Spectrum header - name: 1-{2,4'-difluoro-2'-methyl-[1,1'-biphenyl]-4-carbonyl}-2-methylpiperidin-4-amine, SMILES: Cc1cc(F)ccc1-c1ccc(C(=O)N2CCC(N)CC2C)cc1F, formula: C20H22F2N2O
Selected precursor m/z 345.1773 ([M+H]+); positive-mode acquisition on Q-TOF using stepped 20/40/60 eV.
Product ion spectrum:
Low [<5%]	202.0590
Mid [5-30%]	188.0437; 201.0515; 203.0674; 328.1511; 345.1784
High [>30%]	183.0612; 231.0625
